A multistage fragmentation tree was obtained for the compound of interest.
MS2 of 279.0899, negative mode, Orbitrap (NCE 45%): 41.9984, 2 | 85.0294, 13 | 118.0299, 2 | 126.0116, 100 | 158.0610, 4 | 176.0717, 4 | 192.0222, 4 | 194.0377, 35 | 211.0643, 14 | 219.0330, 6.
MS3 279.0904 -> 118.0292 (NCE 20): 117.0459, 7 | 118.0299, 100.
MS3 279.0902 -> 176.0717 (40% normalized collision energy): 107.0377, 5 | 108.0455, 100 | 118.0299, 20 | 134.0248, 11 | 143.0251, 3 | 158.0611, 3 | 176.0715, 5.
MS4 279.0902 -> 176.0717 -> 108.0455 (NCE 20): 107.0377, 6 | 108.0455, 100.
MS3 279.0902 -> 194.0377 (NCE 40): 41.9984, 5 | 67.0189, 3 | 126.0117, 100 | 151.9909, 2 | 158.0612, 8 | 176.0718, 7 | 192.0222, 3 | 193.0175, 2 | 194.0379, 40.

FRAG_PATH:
C14H16ClN2O2- -(C7H12ClNO)-> C7H4NO-
C14H16ClN2O2- -(C4H7NO)-> C10H9ClNO-
How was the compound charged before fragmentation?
[M-H]-
Which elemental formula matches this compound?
C14H17ClN2O2
Inferred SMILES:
C1(C(=O)Nc2cc(Cl)ccc2C(=O)NC(C)C)CC1
